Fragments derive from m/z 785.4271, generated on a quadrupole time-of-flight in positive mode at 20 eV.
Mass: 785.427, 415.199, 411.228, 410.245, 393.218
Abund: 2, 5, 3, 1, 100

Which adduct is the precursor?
[2M+H]+
Q: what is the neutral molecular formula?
C24H28N2O3
What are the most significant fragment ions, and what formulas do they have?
393.218 C24H29N2O3+
